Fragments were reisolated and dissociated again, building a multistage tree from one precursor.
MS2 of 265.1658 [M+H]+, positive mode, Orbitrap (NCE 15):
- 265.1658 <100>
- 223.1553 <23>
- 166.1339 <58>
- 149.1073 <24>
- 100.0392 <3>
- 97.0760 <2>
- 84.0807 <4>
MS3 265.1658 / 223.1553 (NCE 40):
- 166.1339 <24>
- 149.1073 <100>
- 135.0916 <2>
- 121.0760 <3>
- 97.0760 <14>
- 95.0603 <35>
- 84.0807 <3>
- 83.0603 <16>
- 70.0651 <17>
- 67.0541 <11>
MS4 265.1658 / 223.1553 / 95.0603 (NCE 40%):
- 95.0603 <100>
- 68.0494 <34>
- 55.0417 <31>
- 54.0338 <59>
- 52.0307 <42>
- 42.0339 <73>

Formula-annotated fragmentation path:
C13H21N4O2+, minus C2H2O gives C11H19N4O+, minus C6H12N2O gives C5H7N2+
Q: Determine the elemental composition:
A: C13H20N4O2
Q: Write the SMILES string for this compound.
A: CC(=O)NCC(=O)N1CCCCC1c1ccnn1C
